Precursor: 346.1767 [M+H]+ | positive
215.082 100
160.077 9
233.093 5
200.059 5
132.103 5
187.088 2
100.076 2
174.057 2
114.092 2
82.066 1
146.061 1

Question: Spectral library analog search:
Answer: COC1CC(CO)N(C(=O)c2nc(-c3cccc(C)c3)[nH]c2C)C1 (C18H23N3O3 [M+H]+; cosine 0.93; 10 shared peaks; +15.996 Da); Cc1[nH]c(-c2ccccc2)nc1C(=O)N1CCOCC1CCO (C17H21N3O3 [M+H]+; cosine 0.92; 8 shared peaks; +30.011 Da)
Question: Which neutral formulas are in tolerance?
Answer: C11H23N9O2S (-0.3 ppm), C18H23N3O4 (+1.6 ppm), C12H25F2N3O6 (-5.0 ppm); 47 CHNOPSFCl formulas within 10 ppm
Question: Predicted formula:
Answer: C18H23N3O4
Question: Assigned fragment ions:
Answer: 215.082 C12H11N2O2+, 200.059 C11H8N2O2+, 132.103 C6H14NO2+
Question: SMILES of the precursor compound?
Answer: COc1cccc(-c2nc(C(=O)N3CC(OC)CC3CO)c(C)[nH]2)c1
Question: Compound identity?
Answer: [(2S,4R)-4-methoxy-1-[2-(3-methoxyphenyl)-5-methyl-1H-imidazole-4-carbonyl]pyrrolidin-2-yl]methanol
Question: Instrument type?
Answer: Bruker timsTOF Pro 2
Question: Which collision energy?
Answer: 40 eV
Question: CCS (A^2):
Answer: 184.5
